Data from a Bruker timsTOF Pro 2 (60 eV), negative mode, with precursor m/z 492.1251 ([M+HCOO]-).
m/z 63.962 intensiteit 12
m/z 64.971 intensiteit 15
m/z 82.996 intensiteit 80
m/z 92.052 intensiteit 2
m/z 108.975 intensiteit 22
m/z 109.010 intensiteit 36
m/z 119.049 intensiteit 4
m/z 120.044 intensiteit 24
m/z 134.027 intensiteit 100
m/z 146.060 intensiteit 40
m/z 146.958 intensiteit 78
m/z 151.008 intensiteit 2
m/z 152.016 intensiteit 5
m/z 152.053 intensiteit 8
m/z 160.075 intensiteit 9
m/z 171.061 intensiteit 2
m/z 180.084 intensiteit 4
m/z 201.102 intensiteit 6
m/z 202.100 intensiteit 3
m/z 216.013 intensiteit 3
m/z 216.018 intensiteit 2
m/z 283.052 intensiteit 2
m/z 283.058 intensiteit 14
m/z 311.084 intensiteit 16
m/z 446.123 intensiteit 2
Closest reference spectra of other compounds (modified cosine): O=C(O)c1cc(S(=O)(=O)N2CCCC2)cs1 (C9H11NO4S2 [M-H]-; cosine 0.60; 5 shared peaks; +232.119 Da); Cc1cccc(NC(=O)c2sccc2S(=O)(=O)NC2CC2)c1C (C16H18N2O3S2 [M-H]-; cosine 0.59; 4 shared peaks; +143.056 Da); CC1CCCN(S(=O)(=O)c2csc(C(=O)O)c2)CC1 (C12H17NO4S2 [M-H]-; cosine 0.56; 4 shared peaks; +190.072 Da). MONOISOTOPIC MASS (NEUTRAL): 447.1286. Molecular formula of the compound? C21H25N3O4S2. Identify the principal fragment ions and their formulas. 283.058 C12H15N2O2S2-; 146.958 C4H3O2S2-; 146.060 C9H8NO-; 134.027 C4H8NO2S-; 120.044 C7H6NO-; 108.975 C5HOS-; 82.996 C4H3S-; 64.971 HO2S-. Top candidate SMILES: c1cc(S(=O)(=O)N2CCCC2)c(C(=O)N2CCC(NC(=O)c3ccccc3)CC2)s1.
